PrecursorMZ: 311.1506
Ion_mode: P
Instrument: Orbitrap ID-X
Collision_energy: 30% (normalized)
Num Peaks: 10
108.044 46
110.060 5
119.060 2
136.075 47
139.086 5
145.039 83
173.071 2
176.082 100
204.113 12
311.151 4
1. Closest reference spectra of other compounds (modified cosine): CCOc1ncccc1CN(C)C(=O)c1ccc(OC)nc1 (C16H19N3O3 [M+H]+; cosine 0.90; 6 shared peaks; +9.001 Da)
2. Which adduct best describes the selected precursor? [M+H]+
3. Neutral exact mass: 310.1430
4. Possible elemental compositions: C9H20ClFN8O (+0.2 ppm), C8H20FN8O2P (+0.8 ppm), C17H18N4O2 (+1.1 ppm); 16 CHNOPSFCl formulas within 5 ppm
5. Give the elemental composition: C17H18N4O2
6. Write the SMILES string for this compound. CCOc1ncccc1CN(C)C(=O)c1ccc2nc[nH]c2c1
7. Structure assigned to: N-[(2-ETHOXYPYRIDIN-3-YL)METHYL]-N-METHYL-1H-1,3-BENZODIAZOLE-5-CARBOXAMIDE
